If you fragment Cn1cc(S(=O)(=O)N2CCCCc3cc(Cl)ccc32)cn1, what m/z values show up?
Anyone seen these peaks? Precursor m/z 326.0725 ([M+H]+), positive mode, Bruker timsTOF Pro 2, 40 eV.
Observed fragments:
ABUNDANT (over 30%): m/z 147.023 82.053 [C4H6N2+] 83.061 [C4H7N2+] 145.089 [C10H11N+] 180.058 [C10H11ClN+] 181.065 144.082 [C10H10N+] 152.027 [C6H6N3S+]
LESS ABUNDANT (5 to 30%): m/z 166.043 [C7H8N3S+] 130.066 [C9H8N+] 81.045 [C4H5N2+]
CCS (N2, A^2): 176.3
